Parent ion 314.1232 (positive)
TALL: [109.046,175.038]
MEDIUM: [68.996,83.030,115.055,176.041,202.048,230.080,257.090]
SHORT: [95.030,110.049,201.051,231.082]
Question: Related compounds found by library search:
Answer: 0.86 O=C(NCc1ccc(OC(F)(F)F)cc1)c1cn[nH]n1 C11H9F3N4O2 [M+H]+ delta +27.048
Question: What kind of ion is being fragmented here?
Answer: [M+H]+
Question: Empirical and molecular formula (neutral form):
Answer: C13H14F3N5O
Question: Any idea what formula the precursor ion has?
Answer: C13H15F3N5O+
Question: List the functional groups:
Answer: secondary amine; benzene ring; trifluoromethyl
Question: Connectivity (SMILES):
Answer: Cn1nnnc1CNC1(c2cccc(OC(F)(F)F)c2)CC1
Question: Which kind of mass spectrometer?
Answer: Bruker timsTOF Pro 2
Question: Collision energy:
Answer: 20/40/60 eV combined
Question: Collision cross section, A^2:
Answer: 171.8
